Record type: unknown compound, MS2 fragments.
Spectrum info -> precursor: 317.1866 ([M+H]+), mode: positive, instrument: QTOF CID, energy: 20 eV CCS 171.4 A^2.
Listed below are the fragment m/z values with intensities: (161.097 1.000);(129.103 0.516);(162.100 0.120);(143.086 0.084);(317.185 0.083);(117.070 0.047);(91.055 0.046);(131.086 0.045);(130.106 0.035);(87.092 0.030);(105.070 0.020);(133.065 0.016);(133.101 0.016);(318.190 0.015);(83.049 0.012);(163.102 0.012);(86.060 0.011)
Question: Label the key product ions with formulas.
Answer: 161.097 C11H13O+; 143.086 C11H11+; 129.103 C6H13N2O+; 117.070 C9H9+; 91.055 C7H7+
Question: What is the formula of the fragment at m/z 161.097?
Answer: C11H13O+
Question: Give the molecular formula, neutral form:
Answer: C18H24N2O3
Question: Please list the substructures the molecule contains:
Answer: amide, benzene ring, piperazine
Question: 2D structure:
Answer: C1COCCC1(C(=O)N1CCN(C(C)=O)CC1)c1ccccc1
